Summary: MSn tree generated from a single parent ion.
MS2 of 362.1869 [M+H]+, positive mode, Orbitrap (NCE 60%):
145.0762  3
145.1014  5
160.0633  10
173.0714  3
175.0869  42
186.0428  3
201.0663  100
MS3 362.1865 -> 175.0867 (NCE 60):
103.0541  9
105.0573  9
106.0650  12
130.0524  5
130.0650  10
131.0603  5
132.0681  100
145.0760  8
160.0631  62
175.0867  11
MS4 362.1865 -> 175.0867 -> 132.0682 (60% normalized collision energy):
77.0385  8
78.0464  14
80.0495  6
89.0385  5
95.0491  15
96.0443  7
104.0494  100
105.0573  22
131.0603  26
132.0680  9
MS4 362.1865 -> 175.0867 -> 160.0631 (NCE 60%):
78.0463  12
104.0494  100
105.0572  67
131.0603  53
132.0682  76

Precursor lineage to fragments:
C22H24N3O2+ -(C12H13NO)-> C10H11N2O+ -(C2H3O)-> C8H8N2+
C22H24N3O2+ -(C12H13NO)-> C10H11N2O+ -(CH3)-> C9H8N2O+
Formula	C22H23N3O2
Smiles	c1ccc2c(c1)CCCC2(C)NC(=O)Nc1ccc2ccc(=O)n(C)c2c1
